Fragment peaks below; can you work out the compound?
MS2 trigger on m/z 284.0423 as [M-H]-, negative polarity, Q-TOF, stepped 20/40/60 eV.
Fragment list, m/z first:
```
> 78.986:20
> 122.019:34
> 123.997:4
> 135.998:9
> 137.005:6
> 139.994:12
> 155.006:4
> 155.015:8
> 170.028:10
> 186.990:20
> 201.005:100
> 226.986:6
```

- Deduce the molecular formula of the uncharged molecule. C12H15NO3S2
- Please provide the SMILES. C=CCNC(=O)CSc1ccc(S(C)(=O)=O)cc1
- Chemical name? 2-[(4-methanesulfonylphenyl)sulfanyl]-N-(prop-2-en-1-yl)acetamide
